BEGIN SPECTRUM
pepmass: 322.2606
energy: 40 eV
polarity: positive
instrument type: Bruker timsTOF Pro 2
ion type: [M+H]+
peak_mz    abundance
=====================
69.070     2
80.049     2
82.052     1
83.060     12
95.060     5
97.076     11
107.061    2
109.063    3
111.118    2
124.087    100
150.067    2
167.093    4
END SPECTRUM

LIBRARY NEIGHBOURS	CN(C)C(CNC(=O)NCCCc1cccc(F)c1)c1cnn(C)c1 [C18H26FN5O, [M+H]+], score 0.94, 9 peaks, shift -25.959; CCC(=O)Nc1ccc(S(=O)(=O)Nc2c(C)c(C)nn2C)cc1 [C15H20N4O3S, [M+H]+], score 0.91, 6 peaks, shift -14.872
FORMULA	C17H31N5O
FRAGMENTS	167.093 C7H11N4O+; 124.087 C6H10N3+; 97.076 C5H9N2+; 95.060 C5H7N2+; 83.060 C4H7N2+
SMILES	CN(C)C(CNC(=O)NC1CCC(C)(C)CC1)c1cnn(C)c1
